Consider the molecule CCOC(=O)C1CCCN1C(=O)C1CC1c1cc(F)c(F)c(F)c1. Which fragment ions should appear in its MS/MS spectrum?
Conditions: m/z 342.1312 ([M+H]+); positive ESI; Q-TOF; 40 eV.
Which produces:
70.065	14 C4H8N+
144.103	10 C7H14NO2+
145.027	24 C7H4F3+
151.036	57
169.027	3 C9H4F3+
171.043	100 C9H6F3+
181.026	5 C10H4F3+
199.037	57 C10H6F3O+
